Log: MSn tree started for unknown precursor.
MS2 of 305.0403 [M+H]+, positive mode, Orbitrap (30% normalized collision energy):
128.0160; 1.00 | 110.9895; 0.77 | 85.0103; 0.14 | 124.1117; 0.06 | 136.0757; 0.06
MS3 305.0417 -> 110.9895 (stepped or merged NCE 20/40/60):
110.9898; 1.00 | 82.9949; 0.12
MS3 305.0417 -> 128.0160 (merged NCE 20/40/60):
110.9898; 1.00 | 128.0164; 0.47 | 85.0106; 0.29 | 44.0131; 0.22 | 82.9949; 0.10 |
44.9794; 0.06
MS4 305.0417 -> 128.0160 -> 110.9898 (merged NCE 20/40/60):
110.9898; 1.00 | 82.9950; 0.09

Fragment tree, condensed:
C14H13N2O2S2+ -(C9H10N2OS)-> C5H3OS+
C14H13N2O2S2+ -(C9H7NOS)-> C5H6NOS+ -(H3N)-> C5H3OS+
FORMULA: C14H12N2O2S2
SMILES: CC(=O)c1cccc(NC(=S)NC(=O)c2cccs2)c1
